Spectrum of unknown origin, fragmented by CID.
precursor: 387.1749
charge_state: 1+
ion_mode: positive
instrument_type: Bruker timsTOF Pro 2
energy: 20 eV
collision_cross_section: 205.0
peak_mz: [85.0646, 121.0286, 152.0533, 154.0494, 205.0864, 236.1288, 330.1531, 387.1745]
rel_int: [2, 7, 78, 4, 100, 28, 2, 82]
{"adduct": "[M+H]+", "formula": "C21H26N2O3S", "smiles": "CN(Cc1nc2c(s1)CCCC2)C(=O)c1ccc(OCC2CCCO2)cc1"}
